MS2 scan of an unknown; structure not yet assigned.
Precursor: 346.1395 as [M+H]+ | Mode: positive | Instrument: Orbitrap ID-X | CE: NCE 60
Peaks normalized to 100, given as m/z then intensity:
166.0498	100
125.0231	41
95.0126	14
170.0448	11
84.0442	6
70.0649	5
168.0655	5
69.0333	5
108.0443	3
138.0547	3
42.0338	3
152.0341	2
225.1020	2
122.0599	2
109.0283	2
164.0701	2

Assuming [M+H]+, subtracting the adduct gives 346.1395 - 1.0073 = 345.1322 Da for the neutral.
Of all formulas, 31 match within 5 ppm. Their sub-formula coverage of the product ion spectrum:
C17H19N3O5 -0.7 ppm, 100%
C12H20ClN7O3 +1.8 ppm, 99%
C11H20N7O4P +2.3 ppm, 100%
C10H16FN9O4 +3.8 ppm, 100%
Tied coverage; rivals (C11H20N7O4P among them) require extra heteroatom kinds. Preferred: C17H19N3O5, -0.7 ppm, RDBE 10.
With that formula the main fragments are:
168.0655 C8H10NO3+, loss of C9H10N2O2
166.0498 C8H8NO3+, loss of C9H12N2O2
95.0126 C5H3O2+, loss of C12H17N3O3
84.0442 C4H6NO+, loss of C13H14N2O4
70.0649 C4H8N+, loss of C13H12N2O5
69.0333 C4H5O+, loss of C13H15N3O4
These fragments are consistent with 5-(4-(furan-2-carbonyl)piperazine-1-carbonyl)-4-methoxy-1-methylpyridin-2(1H)-one, C17H19N3O5 (COc1cc(=O)n(C)cc1C(=O)N1CCN(C(=O)c2ccco2)CC1).
